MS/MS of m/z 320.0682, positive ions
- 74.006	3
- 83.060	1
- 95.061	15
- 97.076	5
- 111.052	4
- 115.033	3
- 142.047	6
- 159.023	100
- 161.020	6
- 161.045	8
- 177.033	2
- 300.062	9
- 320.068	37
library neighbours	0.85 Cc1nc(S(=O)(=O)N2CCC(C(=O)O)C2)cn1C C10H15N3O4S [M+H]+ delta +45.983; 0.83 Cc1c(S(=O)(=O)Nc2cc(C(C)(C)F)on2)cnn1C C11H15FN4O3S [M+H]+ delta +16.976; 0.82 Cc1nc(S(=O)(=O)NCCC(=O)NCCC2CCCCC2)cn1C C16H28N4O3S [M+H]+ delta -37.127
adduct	[M+H]+
candidate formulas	C15H14NO5P (-0.1 ppm), C12H12F3N3O2S (+2.2 ppm), C17H9N3O4 (+5.1 ppm), C14H13N3O4S (-5.5 ppm); 75 CHNOPSFCl formulas within 10 ppm
formula	C12H12F3N3O2S
fragments	300.062 C12H12F2N3O2S+, 159.023 C5H7N2O2S+, 95.061 C5H7N2+
smiles	Cc1nc(S(=O)(=O)Nc2ccc(C(F)(F)F)cc2)cn1C
instrument	Bruker timsTOF Pro 2
collision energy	stepped 20/40/60 eV
ccs	168.8
